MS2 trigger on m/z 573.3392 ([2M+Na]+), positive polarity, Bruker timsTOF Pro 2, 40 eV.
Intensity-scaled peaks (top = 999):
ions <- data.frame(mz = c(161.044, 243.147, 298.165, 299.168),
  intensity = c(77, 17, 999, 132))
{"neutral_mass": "275.1746", "formula": "C14H21N5O", "precursor_ion": "C28H42N10NaO2+", "fragments": "298.165 C14H21N5NaO+; 161.044 C5H6N4NaO+", "smiles": "Cc1c(NC(=O)N2CC3C4CCC(C4)C3C2)nnn1C"}
